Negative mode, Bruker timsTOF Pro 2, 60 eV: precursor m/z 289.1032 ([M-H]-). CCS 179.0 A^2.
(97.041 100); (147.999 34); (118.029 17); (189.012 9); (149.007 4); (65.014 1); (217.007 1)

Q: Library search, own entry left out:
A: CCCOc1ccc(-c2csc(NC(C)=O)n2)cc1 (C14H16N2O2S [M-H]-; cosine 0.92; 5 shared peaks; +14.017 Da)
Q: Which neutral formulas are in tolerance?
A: C23H14 (+3.2 ppm), C13H12F2N6 (+4.6 ppm), C15H18N2O2S (+5.4 ppm), C13H20FO4P (+7.4 ppm); 38 CHNOPSFCl formulas within 10 ppm
Q: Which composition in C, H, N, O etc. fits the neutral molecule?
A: C15H18N2O2S
Q: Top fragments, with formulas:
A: 189.012 C9H5N2OS-
Q: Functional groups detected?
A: amide, benzene ring, thiazole
Q: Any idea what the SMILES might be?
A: CCCOc1ccc(-c2csc(NC(=O)CC)n2)cc1
Q: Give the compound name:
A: N-[4-(4-propoxyphenyl)-1,3-thiazol-2-yl]propanamide
